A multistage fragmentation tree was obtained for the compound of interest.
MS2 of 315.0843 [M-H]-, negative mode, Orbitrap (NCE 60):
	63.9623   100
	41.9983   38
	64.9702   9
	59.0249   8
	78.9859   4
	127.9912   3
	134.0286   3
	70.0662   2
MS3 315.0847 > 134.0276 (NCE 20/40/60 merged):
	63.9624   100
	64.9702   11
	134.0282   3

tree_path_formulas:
C13H19N2O3S2- -(C9H11NOS)-> C4H8NO2S-
1. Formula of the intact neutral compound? C13H20N2O3S2
2. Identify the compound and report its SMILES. Cc1ccc(CC(C)NC(=O)N2CCS(=O)(=O)CC2)s1
